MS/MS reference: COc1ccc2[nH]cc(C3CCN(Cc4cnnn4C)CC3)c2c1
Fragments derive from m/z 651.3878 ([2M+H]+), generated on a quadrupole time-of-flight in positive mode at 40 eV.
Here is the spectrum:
[200.104, 4],
[201.113, 7],
[214.121, 7] C14H16NO+,
[214.132, 6],
[215.116, 8],
[243.150, 100] C15H19N2O+,
[298.191, 56],
[298.202, 8] C17H24N5+,
[326.199, 94] C18H24N5O+
